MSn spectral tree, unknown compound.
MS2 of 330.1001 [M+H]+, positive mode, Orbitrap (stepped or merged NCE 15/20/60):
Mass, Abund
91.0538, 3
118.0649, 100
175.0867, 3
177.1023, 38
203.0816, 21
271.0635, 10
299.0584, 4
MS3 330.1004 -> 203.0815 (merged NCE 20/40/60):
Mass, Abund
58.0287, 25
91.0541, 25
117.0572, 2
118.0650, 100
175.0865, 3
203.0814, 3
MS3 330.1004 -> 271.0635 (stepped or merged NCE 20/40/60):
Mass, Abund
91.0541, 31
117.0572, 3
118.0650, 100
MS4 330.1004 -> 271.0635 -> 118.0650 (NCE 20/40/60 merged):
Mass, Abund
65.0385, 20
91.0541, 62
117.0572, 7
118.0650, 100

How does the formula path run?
C17H17ClN3O2+ -(C6H6ClN)-> C11H11N2O2+
C17H17ClN3O2+ -(C2H5NO)-> C15H12ClN2O+ -(C7H4ClNO)-> C8H8N+
Formula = C17H16ClN3O2
Smiles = CNC(=O)C1Cc2ccccc2N1C(=O)Nc1ccccc1Cl
